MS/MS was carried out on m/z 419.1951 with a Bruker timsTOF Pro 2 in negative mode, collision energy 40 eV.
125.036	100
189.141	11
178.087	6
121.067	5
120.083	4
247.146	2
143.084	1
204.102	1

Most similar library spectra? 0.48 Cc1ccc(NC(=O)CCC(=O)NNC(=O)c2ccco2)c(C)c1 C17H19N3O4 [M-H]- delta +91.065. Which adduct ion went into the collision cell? [M+HCOO]-. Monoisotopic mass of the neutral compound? 374.1954. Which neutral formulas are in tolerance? C19H26N4O4 (+4.0 ppm), C19H27ClN6 (-4.5 ppm), C18H32Cl2N4 (-9.4 ppm); 62 CHNOPSFCl formulas within 10 ppm. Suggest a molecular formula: C19H26N4O4. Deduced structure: Cc1cc(C)cc(OCC(=O)N2CCN(C(=O)C3(NC(N)=O)CC3)CC2)c1.
